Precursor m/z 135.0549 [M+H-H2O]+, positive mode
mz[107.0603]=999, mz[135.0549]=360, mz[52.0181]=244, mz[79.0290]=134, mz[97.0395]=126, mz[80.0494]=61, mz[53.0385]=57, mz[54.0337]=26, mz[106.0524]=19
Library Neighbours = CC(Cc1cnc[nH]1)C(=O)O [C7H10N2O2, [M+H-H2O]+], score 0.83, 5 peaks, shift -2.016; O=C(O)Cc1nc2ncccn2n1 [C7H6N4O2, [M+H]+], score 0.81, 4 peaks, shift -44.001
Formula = C7H8N2O2
Fragments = 107.0603 C6H7N2+, 79.0290 C4H3N2+
Smiles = O=C(O)CCc1cnccn1
Name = 3-(Pyrazin-2-yl)propanoic acid
Instrument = Orbitrap ID-X, MSn scans merged into one pseudo-MS2
Collision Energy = stepped or merged NCE 20/30/40/60
